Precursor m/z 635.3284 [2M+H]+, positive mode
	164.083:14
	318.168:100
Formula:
C14H19N7O2
Please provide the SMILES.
CN(C)c1ccc(NC(=O)N2CC(O)C(n3ccnn3)C2)cn1
Title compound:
rac-(3R,4R)-N-[6-(dimethylamino)pyridin-3-yl]-3-hydroxy-4-(1H-1,2,3-triazol-1-yl)pyrrolidine-1-carboxamide
MS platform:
Bruker timsTOF Pro 2
Which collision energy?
40 eV
Collision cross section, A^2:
290.6
